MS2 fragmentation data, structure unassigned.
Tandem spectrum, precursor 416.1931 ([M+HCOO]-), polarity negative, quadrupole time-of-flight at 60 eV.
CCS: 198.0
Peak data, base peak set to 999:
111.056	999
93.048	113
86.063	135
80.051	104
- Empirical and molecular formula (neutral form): C19H25N5O3
- Structure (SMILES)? CC(C)c1nc(C2CCCN2C(=O)NCCNC(=O)c2ccccc2)no1
- Give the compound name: N-[2-({2-[5-(propan-2-yl)-1,2,4-oxadiazol-3-yl]pyrrolidine-1-carbonyl}amino)ethyl]benzamide
